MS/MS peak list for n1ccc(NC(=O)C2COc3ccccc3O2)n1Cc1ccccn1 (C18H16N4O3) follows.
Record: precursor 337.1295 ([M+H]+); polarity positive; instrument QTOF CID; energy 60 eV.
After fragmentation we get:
<pre>
77.040:14%
80.050:11%
92.050:100%
107.050:12%
107.061:29%
118.053:10%
120.057:10%
131.062:26%
135.045:36%
144.082:11%
158.072:15%
175.099:11%
</pre>
